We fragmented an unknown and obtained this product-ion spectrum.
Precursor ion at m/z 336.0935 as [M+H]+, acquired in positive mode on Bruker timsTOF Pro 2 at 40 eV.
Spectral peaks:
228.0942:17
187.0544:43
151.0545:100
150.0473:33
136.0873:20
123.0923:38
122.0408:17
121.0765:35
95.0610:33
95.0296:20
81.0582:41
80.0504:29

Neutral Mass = 335.0852
Precursor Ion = C14H15FN5O2S+
Formula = C14H14FN5O2S
Rdbe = 10
Smiles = Cn1nc(C2CC2)cc1S(=O)(=O)Nc1n[nH]c2cccc(F)c12
